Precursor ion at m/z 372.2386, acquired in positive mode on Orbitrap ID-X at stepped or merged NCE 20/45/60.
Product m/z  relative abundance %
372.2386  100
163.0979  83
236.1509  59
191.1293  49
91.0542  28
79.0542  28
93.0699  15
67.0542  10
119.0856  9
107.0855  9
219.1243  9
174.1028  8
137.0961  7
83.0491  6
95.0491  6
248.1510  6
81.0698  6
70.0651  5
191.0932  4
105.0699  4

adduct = [M+H]+
formula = C20H29N5O2
smiles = Cc1nc(C(=O)N2CC=CCC23CCOCC3)nc(N2CCC(N)C2)c1C
